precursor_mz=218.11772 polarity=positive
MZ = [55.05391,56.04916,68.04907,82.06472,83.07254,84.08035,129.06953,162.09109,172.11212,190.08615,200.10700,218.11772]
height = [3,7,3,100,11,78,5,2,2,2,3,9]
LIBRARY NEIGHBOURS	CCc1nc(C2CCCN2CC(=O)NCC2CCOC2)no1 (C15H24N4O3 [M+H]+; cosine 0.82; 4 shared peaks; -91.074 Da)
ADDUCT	[M+H]+
CANDIDATE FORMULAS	C13H15NO2 (+0.8 ppm), C6H15N7S (-2.4 ppm), C10H16FNO3 (-4.5 ppm), C8H16ClN5 (+4.7 ppm)
FORMULA	C13H15NO2
FRAGMENTS	129.06953 C10H9+, 84.08035 C5H10N+, 83.07254 C5H9N+, 82.06472 C5H8N+, 56.04916 C3H6N+
CLASS	Organoheterocyclic compounds / Indolizidines
SMILES	O=C1C=C2C=CC3CC2(O1)C1CCCCN31
MAIN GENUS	Flueggea
INSTRUMENT	Orbitrap ID-X
COLLISION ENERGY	NCE 45
